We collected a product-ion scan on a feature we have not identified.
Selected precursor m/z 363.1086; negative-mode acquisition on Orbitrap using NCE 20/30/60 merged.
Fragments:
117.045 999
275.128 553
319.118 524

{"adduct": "[M-H]-", "formula": "C19H16N4O4", "smiles": "Cc1cc(Nc2ccccc2C(=O)O)nc(Nc2ccc(C(=O)O)cc2)n1", "name": "Bisanilinopyrimidine, 3k"}
